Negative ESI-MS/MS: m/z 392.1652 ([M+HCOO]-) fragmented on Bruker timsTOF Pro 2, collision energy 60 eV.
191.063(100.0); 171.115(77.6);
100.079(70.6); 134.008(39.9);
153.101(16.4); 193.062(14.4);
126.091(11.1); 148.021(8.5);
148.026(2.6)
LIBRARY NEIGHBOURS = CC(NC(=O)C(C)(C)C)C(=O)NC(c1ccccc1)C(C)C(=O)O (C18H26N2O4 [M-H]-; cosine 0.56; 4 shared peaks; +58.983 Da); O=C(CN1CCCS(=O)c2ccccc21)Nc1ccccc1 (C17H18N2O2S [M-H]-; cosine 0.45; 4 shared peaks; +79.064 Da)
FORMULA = C18H25N3O2S
FRAGMENTS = 191.063 C10H11N2S-; 153.101 C8H13N2O-; 148.021 C8H6NS-; 126.091 C7H12NO-
SMILES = CC(NC(=O)C(C)(C)C)C(=O)NCCCc1nc2ccccc2s1
NAME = N-[3-(1,3-benzothiazol-2-yl)propyl]-2-(2,2-dimethylpropanamido)propanamide
